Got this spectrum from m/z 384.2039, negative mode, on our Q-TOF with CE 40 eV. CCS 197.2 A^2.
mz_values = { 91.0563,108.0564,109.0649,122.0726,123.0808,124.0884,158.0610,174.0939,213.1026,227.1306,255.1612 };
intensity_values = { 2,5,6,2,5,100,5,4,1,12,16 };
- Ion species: [M+HCOO]-
- Theoretical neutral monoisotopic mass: 339.2059
- Deduce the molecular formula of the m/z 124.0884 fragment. C6H10N3-
- For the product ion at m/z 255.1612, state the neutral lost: C5H7NO3
- Suggest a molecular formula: C19H25N5O
- What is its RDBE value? 10
- SMILES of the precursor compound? n1nc2n(c1C(C)C)CCN(C(C(=O)NC1CC1)c1ccccc1)C2
